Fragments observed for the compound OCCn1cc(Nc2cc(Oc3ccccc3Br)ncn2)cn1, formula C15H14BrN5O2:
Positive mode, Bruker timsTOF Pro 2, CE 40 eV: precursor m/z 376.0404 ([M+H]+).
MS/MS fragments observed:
         m/z         相対強度           帰属
======================================
    106.0408           12      C5H4N3+
    145.0532            9      C7H5N4+
    150.0673           61
    177.0783           16
    178.0619           33
    187.0756            8
    198.9876           13
    239.0934           10
    265.9925            8  C10H9BrN3O+
    266.1053           16   C14H12N5O+
    269.1037           12
    277.9923           15
    296.1152           35  C15H14N5O2+
    332.0134           20 C13H11BrN5O+
    344.0141            9 C14H11BrN5O+
    376.0410          100 C15H15BrN5O2+
